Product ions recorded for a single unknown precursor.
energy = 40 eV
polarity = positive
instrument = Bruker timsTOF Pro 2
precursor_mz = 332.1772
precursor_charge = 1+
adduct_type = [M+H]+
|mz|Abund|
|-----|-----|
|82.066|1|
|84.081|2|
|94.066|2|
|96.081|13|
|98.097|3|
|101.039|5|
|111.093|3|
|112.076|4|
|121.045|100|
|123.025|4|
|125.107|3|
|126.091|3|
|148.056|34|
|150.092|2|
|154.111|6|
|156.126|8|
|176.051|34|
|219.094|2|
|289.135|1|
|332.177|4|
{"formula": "C18H22FN3O2", "smiles": "CN1CCC2OCCN(Cc3coc(-c4ccc(F)cc4)n3)C2C1"}
